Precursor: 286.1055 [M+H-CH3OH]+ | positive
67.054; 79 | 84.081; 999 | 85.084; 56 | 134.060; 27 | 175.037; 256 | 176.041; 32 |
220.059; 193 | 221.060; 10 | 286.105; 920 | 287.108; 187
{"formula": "C15H18F3NO3", "fragments": "220.059 C9H9F3NO2+, 175.037 C8H6F3O+, 84.081 C5H10N+, 67.054 C5H7+", "smiles": "COCC1CCC1NC(=O)Cc1cccc(OC(F)(F)F)c1", "instrument": "Bruker timsTOF Pro 2", "collision_energy": "20 eV", "ccs": "159.2"}
